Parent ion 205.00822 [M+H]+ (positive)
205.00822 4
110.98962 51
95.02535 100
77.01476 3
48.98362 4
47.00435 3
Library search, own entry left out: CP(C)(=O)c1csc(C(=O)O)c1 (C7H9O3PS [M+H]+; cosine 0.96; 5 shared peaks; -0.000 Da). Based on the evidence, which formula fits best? C7H9O3PS. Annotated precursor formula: C7H10O3PS+. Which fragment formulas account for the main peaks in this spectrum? 110.98962 C5H3OS+, 77.01476 C2H6OP+. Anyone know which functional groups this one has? carboxylic acid; thiophene. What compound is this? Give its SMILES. CP(C)(=O)c1ccc(C(=O)O)s1. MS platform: Orbitrap ID-X. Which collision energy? NCE 45.
